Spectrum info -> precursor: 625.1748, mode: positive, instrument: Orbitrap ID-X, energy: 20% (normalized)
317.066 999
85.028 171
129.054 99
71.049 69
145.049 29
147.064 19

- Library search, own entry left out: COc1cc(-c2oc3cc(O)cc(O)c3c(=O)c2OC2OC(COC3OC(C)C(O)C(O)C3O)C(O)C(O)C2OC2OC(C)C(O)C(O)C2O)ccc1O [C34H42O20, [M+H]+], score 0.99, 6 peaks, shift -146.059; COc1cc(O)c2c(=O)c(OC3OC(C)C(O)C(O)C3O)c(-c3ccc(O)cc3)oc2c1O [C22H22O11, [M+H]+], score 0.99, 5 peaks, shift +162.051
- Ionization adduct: [M+H]+
- Formula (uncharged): C28H32O16
- Precursor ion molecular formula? C28H33O16+
- Which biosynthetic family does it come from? Shikimates and Phenylpropanoids > Flavonoids > Flavonols
- Structure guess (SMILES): C(O)C1OC(Oc2c(-c3ccc(O)c(OC)c3)oc3cc(O)cc(O)c3c2=O)C(OC2OC(C)C(O)C(O)C2O)C(O)C1O
- What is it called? Isorhamnetin 3-neohesperidoside
- Which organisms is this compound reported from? Calendula officinalis, Zea mays
